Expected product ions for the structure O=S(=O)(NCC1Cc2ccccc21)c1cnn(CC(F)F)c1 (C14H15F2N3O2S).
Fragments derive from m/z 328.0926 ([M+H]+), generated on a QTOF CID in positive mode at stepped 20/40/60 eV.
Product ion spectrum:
Big peaks (> 30 %): 115.0551 117.0693 [C9H9+] 195.0041 [C5H5F2N2O2S+] | Mid-size peaks (5–30 %): 91.0552 92.0313 113.0518 132.0815 133.0579 [C5H7F2N2+] 133.0888 [C9H11N+] 212.0307 224.0303 [C6H8F2N3O2S+] 328.0932 [C14H16F2N3O2S+]
